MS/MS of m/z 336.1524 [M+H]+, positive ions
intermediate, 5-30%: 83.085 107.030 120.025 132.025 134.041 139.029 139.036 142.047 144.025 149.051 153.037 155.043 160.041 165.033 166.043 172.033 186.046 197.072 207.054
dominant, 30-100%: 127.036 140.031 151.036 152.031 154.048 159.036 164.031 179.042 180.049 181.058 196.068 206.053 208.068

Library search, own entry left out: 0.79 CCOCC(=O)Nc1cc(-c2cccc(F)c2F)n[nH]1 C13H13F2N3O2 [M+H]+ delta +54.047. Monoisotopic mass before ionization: 335.1445. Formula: C17H19F2N3O2. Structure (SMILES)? O=C(COC1CCCCC1)Nc1cc(-c2c(F)cccc2F)[nH]n1. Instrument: Bruker timsTOF Pro 2. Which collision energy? 60 eV. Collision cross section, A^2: 182.7.
